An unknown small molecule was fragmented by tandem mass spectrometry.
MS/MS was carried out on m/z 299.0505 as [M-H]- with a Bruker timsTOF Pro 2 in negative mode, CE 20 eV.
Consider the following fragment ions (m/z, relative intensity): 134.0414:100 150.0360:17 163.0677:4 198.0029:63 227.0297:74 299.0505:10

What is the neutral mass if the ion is [M-H]-? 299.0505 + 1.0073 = 300.0578 Da.
Taking C12H13FN2O4S from the 64 candidates at 10 ppm (-0.8 ppm error, RDBE 7).
Identify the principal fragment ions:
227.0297 C9H8FN2O2S-, loss of C3H4O2
198.0029 C8H5FNO2S-, loss of C4H7NO2
134.0414 C8H5FN-, loss of C4H7NO4S
Final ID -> Cc1cc(F)cc(C#N)c1S(=O)(=O)N(C)C(C)C(=O)O | C12H13FN2O4S
